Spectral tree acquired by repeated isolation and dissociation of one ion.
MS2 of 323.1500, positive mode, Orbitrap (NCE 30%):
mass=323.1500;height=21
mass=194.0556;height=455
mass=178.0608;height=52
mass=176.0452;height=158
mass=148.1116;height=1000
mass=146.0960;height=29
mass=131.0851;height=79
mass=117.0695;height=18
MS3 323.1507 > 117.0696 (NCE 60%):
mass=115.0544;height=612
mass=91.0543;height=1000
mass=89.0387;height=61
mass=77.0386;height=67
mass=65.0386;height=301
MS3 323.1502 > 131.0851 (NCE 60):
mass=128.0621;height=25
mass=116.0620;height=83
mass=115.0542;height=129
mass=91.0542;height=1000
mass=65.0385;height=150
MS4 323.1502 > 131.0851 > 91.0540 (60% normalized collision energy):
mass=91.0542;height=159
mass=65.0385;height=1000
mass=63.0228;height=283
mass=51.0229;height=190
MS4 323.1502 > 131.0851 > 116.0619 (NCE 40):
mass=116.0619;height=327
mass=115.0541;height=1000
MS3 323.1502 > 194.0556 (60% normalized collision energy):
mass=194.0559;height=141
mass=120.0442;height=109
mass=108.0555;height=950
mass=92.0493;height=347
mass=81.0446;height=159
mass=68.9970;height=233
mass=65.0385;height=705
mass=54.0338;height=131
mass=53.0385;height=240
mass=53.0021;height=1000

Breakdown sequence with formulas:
C18H19N4O2+ -(C9H10N4O2)-> C9H9+
C18H19N4O2+ -(C8H8N4O2)-> C10H11+ -(C3H4)-> C7H7+
C18H19N4O2+ -(C8H8N4O2)-> C10H11+ -(CH3)-> C9H8+
Q: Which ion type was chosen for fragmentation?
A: [M+H]+
Q: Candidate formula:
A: C18H18N4O2
Q: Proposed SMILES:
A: Cc1cc2[nH]c(=O)c(C(=O)N3CCC(c4ccccc4)C3)cn2n1
